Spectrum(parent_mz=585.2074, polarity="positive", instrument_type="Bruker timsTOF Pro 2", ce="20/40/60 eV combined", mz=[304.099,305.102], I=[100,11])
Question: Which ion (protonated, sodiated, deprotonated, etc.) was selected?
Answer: [2M+Na]+
Question: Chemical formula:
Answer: C14H19NO3S
Question: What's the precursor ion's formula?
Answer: C28H38N2NaO6S2+
